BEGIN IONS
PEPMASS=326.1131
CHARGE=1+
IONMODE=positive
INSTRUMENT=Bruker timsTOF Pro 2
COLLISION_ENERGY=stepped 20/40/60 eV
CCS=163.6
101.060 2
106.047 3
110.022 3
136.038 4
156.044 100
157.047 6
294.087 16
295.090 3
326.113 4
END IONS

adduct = [M+H]+
formula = C12H15F4N3O3
fragments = 294.087 C11H12F4N3O2+; 136.038 C5H5F3N+
smiles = FC1(F)CN(Cc2nnc(C3(OC)CCOC3)o2)CC1(F)F
name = 2-(3-methoxyoxolan-3-yl)-5-[(3,3,4,4-tetrafluoropyrrolidin-1-yl)methyl]-1,3,4-oxadiazole
